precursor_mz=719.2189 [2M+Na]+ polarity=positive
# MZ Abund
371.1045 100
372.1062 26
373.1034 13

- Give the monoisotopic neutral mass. 348.1144
- What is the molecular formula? C17H20N2O4S
- MS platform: Bruker timsTOF Pro 2
- Which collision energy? 40 eV
- Collision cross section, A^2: 254.5
